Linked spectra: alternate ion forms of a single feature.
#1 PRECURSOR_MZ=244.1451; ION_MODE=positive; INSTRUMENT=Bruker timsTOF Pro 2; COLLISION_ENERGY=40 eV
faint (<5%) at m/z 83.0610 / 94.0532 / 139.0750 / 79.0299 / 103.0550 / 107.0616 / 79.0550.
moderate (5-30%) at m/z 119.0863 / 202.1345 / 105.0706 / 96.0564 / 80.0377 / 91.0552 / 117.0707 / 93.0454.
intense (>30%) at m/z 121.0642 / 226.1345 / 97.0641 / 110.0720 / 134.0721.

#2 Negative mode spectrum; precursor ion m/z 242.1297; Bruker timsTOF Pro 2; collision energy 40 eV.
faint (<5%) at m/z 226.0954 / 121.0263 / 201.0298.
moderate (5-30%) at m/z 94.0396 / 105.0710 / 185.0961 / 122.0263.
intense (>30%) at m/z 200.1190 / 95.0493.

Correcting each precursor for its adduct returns 243.1378 from 244.1451 as [M+H]+, 243.1370 from 242.1297 as [M-H]-.
formula	C14H17N3O
fragments	from the [M-H]- precursor, 226.0954 C13H12N3O-; 121.0263 C5H3N3O-; 105.0710 C8H9-; 94.0396 C4H4N3-
smiles	CC(=O)Nc1cc(CCc2ccccc2C)n[nH]1
